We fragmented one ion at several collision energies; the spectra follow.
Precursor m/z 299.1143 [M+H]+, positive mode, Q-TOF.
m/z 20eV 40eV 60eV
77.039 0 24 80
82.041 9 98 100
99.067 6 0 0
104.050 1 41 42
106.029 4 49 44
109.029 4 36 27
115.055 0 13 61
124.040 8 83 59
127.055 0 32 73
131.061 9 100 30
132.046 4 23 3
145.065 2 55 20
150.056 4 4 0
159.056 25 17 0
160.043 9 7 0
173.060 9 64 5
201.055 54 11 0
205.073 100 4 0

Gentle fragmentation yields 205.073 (C9H9N4O2+) as the main ion, while stronger fragmentation makes 82.041 (C3H4N3+) the main ion.
Q: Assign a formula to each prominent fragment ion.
205.073 C9H9N4O2+, 201.055 C12H9O3+, 173.060 C11H9O2+, 145.065 C10H9O+, 127.055 C10H7+, 124.040 C6H6NO2+, 109.029 C6H5O2+, 106.029 C6H4NO+
Neutral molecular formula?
C15H14N4O3
Resolved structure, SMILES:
c1(C(=O)NCc2c[nH]nn2)occc1COc1ccccc1
